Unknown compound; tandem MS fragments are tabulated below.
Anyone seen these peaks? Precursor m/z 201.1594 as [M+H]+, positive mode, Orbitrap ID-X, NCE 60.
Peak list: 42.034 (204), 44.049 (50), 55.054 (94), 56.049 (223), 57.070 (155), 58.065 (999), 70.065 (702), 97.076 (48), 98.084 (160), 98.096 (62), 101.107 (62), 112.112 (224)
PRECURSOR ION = C10H21N2O2+
FORMULA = C10H20N2O2
SMILES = CC(C)C(C(=O)O)N1CCN(C)CC1
NAME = 3-methyl-2-(4-methylpiperazin-1-yl)butanoic acid
